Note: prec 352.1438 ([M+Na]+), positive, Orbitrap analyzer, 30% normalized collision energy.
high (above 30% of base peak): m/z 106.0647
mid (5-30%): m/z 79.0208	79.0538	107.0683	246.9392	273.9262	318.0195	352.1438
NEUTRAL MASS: 329.1540
CANDIDATE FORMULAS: C19H24NO2P (+0.3 ppm), C18H20FN3O2 (+1.9 ppm), C8H18F3N9O2 (+3.1 ppm), C16H25FNO3P (-3.1 ppm), C10H19N9O4 (-4.3 ppm); 21 CHNOPSFCl formulas within 5 ppm
FORMULA: C18H20FN3O2
PRECURSOR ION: C18H20FN3NaO2+
FRAGMENTS: 106.0647 C7H8N+; 79.0538 C6H7+
